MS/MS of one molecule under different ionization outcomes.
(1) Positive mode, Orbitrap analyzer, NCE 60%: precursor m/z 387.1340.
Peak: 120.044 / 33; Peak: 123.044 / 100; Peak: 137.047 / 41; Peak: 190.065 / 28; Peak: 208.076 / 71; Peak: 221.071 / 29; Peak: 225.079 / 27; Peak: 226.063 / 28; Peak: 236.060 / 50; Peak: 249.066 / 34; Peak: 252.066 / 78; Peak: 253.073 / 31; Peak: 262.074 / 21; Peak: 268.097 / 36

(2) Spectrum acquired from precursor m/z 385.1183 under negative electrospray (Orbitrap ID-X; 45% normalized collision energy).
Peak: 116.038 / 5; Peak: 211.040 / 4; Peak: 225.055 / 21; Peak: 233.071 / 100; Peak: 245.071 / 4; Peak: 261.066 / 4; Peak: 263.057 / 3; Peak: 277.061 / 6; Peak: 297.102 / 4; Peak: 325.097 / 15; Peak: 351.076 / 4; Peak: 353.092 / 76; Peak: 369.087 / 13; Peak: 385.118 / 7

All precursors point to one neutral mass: 386.1267 from 387.1340 as [M+H]+, 386.1256 from 385.1183 as [M-H]-.
{"formula": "C23H18N2O4", "fragments": "from the [M-H]- precursor, 369.087 C22H13N2O4-; 353.092 C22H13N2O3-; 325.097 C21H13N2O2-; 277.061 C16H9N2O3-; 233.071 C15H9N2O-", "smiles": "c1ccc(-n2c(C=Cc3ccc(O)c(O)c3)nc3ccccc3c2=O)c(OC)c1"}
